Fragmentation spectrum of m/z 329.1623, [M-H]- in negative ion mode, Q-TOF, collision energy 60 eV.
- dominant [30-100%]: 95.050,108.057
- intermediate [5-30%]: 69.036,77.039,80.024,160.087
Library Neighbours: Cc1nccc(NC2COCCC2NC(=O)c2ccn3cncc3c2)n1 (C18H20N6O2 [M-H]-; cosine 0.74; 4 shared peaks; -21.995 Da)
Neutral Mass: 330.1692
Candidate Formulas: C16H30Cl2F2 (+1.0 ppm), C17H22N4O3 (+1.2 ppm), C10H28ClN6O2P (-1.2 ppm), C13H26F3N2O2P (+3.6 ppm); 41 CHNOPSFCl formulas within 10 ppm
Formula: C17H22N4O3
Fragments: 160.087 C9H10N3-; 108.057 C5H6N3-; 95.050 C6H7O-; 77.039 C6H5-; 69.036 C4H5O-
Smiles: CCc1ccoc1C(=O)NC1CCOCC1Nc1ccnc(C)n1
